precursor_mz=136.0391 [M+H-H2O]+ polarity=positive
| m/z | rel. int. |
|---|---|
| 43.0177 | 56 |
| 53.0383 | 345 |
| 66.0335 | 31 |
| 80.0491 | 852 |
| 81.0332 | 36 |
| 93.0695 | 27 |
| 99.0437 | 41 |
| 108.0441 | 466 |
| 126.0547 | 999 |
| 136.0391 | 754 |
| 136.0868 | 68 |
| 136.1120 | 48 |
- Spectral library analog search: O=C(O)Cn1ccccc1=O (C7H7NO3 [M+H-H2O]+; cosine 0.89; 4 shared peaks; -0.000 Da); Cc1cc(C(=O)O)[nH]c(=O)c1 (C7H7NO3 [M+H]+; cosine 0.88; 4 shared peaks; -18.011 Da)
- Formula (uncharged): C7H7NO3
- From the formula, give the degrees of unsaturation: 5
- Give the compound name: 2-Hydroxy-6-methylnicotinic acid
- Deduced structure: Cc1ccc(C(=O)O)c(=O)[nH]1
- MS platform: Orbitrap ID-X
- Energy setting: NCE 20%
